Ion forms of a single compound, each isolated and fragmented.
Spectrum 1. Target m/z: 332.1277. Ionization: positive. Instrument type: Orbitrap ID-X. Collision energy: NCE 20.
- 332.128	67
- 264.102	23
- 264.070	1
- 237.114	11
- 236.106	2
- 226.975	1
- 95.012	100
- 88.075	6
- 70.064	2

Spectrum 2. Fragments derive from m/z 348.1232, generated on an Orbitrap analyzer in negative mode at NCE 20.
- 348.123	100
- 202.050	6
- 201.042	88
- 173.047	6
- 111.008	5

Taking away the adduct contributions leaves 349.1310 from 332.1277 as [M+H-H2O]+, 349.1305 from 348.1232 as [M-H]-.
Give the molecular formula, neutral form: C21H19NO4
Peak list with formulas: from the [M-H]- precursor, 202.050 C11H8NO3-; 201.042 C11H7NO3-; 173.047 C10H7NO2-
What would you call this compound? N-{3-[1-methyl-2-(4-methylphenyl)-2-oxoethoxy]phenyl}-2-furamide
Propose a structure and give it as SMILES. Cc1ccc(C(=O)C(C)Oc2cccc(NC(=O)c3ccco3)c2)cc1
